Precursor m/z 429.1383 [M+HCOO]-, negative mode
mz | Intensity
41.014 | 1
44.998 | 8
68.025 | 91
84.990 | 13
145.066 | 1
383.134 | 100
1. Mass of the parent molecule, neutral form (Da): 384.1409
2. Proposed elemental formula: C17H19F3N4O3
3. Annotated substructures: amide; benzene ring; trifluoromethyl
4. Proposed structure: O=C(CCn1ccnn1)NC1(c2cccc(OC(F)(F)F)c2)CCOCC1
5. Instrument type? Orbitrap ID-X, MSn scans merged into one pseudo-MS2
6. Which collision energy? stepped or merged NCE 15/20/40/60
